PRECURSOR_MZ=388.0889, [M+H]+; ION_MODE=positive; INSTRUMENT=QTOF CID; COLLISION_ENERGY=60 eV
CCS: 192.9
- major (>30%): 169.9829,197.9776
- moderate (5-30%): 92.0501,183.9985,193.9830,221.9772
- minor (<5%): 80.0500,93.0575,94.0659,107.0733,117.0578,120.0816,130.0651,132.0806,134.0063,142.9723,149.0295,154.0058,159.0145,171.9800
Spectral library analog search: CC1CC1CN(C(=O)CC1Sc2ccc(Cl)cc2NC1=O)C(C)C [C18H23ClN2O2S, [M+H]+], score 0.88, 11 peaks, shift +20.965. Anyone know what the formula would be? C19H18ClN3O2S. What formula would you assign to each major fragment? 221.9772 C10H5ClNOS+; 197.9776 C8H5ClNOS+; 193.9830 C9H5ClNS+; 169.9829 C7H5ClNS+; 92.0501 C6H6N+. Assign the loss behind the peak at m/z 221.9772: C9H14N2O. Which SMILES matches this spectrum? O=C1Nc2cc(Cl)ccc2SC1CC(=O)N(Cc1cccnc1)C1CC1.
